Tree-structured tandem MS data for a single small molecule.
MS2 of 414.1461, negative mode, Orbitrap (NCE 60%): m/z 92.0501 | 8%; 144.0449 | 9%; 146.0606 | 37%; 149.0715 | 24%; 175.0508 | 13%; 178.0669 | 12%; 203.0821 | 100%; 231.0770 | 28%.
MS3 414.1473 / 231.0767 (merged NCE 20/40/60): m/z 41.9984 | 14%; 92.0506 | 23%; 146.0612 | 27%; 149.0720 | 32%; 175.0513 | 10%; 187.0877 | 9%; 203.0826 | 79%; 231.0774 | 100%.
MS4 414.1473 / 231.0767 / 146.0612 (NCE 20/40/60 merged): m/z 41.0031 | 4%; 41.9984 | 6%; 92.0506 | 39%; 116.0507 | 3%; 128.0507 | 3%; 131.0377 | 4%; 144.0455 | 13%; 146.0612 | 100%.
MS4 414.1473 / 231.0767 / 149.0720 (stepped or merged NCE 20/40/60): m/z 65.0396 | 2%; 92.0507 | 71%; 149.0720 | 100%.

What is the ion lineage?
C21H21FN3O5-, minus C9H10FNO2 gives C12H11N2O3-, minus C3H3NO2 gives C9H8NO-
C21H21FN3O5-, minus C9H10FNO2 gives C12H11N2O3-, minus C4H2O2 gives C8H9N2O-
1. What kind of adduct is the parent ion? [M+HCOO]-
2. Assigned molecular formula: C20H20FN3O3
3. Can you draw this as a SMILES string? CNC(=O)c1cccc(NC(=O)C2CC(=O)N(c3ccc(F)c(C)c3)C2)c1
